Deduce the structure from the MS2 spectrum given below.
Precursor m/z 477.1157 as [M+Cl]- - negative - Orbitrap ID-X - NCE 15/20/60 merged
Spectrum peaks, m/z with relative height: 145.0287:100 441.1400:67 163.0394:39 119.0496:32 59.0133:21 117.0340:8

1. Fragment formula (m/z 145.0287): C9H5O2-
2. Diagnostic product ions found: 163.0394 = coumarate; 59.0133 = acetate or sugar cross-ring ion
3. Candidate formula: C20H26O11
4. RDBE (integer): 8
5. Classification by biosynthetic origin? Shikimates and Phenylpropanoids / Phenylpropanoids (C6-C3)
6. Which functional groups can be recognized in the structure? ester; phenol; alcohol; glycoside; benzene ring
7. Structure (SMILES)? CC(=O)OCC(COC1OC(CO)C(O)C(O)C1O)OC(=O)C=Cc1ccc(O)cc1
8. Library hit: Regaloside I
9. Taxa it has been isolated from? Lilium auratum
